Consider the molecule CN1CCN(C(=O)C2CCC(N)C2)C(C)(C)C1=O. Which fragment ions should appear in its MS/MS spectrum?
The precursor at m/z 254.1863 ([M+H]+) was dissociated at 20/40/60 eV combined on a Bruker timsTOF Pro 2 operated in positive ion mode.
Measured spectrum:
67.0555 13
84.0808 36
86.0595 23
112.0759 63
115.1239 14
143.1183 100
170.0758 7
254.1864 54
Collision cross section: 162.4
